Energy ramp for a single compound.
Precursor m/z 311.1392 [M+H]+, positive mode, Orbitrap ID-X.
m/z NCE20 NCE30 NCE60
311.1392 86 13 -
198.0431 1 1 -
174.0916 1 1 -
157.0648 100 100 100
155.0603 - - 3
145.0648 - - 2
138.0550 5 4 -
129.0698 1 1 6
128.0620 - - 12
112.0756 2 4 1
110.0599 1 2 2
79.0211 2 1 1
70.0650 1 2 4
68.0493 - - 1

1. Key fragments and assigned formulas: 157.0648 C11H9O+, 128.0620 C10H8+
2. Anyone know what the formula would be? C18H18N2O3
3. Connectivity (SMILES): Cc1noc(C)c1CC(=O)NCc1ccc(-c2ccoc2)cc1
